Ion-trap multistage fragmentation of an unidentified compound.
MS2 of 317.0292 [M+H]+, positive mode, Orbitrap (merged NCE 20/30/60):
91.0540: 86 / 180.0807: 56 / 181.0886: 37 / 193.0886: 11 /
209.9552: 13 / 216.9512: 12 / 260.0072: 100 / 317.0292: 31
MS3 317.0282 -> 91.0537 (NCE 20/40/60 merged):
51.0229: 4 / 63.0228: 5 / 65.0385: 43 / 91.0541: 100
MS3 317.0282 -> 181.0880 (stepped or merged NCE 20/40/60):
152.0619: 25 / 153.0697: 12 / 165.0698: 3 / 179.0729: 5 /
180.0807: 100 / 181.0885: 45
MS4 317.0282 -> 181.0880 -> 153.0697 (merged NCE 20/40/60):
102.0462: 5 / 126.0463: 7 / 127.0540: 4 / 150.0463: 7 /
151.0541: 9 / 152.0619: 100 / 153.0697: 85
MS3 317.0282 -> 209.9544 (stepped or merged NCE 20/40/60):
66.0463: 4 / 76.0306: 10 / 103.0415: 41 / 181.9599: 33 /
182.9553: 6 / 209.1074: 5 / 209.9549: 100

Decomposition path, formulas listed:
C15H14BrN2O+ -(C8H7BrN2O)-> C7H7+
C15H14BrN2O+ -(C2H3BrNO)-> C13H11N+ -(CH2N)-> C12H9+
C15H14BrN2O+ -(C7H9N)-> C8H5BrNO+
Q: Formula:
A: C15H13BrN2O
Q: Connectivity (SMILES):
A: O=C1CNC(c2ccccc2)c2cc(Br)ccc2N1
